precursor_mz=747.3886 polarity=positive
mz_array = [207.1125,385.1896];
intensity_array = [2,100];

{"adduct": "[2M+Na]+", "formula": "C23H26N2O2", "groups": "amide; benzene ring", "smiles": "C(CNC(C)=O)CC(=O)NCC1CC2c3ccccc3C1c1ccccc12", "name": "4-acetamido-N-({tetracyclo[6.6.2.0^{2,7}.0^{9,14}]hexadeca-2,4,6,9,11,13-hexaen-15-yl}methyl)butanamide", "instrument": "Bruker timsTOF Pro 2", "collision_energy": "40 eV", "ccs": "278.1"}
